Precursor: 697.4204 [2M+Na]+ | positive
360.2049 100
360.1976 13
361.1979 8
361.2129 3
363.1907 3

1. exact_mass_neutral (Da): 337.2154
2. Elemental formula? C21H27N3O
3. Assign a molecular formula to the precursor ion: C42H54N6NaO2+
4. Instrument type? Bruker timsTOF Pro 2
5. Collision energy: 40 eV
6. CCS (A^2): 260.0
